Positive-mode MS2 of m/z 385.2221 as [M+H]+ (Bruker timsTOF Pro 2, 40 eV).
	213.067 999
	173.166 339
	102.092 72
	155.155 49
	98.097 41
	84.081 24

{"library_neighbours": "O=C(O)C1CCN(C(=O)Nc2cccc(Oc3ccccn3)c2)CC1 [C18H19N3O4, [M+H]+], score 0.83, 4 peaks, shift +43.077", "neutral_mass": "384.2161", "candidate_formulas": "C21H28N4O3 (-3.4 ppm), C14H28N10OS (-5.2 ppm), C11H26F6N8 (-9.5 ppm); 60 CHNOPSFCl formulas within 10 ppm", "formula": "C21H28N4O3", "fragments": "213.067 C12H9N2O2+; 173.166 C9H21N2O+; 102.092 C5H12NO+", "smiles": "CCC1CN(C(=O)Nc2ccnc(Oc3ccccc3)c2)CCN1CC(C)O", "name": "3-ethyl-4-(2-hydroxypropyl)-N-(2-phenoxypyridin-4-yl)piperazine-1-carboxamide"}
